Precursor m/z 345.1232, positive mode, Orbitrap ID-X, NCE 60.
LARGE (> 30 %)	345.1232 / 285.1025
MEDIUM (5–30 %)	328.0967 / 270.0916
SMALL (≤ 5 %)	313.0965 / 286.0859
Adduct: [M+H]+
Candidate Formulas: C21H16N2O3 (-0.5 ppm), C12H26FN2O2PS2 (+0.5 ppm), C18H20ClF3O (+1.3 ppm), C17H20F3O2P (+1.8 ppm), C10H21FN4O6S (-1.9 ppm); 41 CHNOPSFCl formulas within 5 ppm
Formula: C21H16N2O3
Class: 1-benzopyrans
Groups: ester; methoxy; aniline nitrogen; benzene ring
Smiles: COC(=O)c1ccccc1-c1c2ccc(=N)cc-2oc2cc(N)ccc12
Name: Rhodamine 123 free base
